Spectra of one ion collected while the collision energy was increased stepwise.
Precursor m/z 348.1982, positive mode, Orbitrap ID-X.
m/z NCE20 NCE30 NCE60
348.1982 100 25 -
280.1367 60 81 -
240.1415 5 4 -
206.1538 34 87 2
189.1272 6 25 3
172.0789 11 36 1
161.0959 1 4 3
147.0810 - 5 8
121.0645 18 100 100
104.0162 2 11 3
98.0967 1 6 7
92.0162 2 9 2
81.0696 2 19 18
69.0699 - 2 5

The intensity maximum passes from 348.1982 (C20H30NO2S+) at low energy to 121.0645 (C8H9O+) at high energy.
Adduct: [M+H]+
Formula: C20H29NO2S
Smiles: c1(C2CCCCN(C(=O)CSC3CCCC3)C2)ccc(OC)cc1
